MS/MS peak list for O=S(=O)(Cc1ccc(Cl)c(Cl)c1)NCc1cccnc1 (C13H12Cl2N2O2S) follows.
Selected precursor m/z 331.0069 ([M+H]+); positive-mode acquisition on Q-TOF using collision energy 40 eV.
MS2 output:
m/z 79.0429,842 C5H5N+ / 93.0583,37 C6H7N+ / 94.0662,73 C6H8N+ / 106.0532,46 C6H6N2+ / 107.0613,1000 / 108.0688,922 C6H8N2+ / 155.0279,459 C6H7N2OS+ / 158.9764,86 C7H5Cl2+ / 331.0079,36 C13H13Cl2N2O2S+
Collision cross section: 163.0
